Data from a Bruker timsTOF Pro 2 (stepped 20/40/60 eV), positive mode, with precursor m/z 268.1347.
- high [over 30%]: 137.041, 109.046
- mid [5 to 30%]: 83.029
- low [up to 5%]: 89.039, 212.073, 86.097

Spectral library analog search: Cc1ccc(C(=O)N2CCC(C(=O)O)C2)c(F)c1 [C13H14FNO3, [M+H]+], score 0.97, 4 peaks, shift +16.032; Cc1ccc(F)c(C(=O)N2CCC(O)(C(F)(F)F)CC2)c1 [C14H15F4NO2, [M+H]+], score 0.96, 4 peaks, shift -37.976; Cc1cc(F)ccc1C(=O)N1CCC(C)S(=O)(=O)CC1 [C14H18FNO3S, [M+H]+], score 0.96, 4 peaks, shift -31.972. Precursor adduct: [M+H]+. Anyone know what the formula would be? C14H18FNO3. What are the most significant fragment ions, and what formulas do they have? 137.041 C8H6FO+, 109.046 C7H6F+. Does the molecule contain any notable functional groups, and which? carboxylic acid, amide, benzene ring, aryl fluoride. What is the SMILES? c1(C(=O)N(CC(=O)O)C(C)CC)ccc(C)cc1F. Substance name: 2-[N-(butan-2-yl)-1-(2-fluoro-4-methylphenyl)formamido]acetic acid.
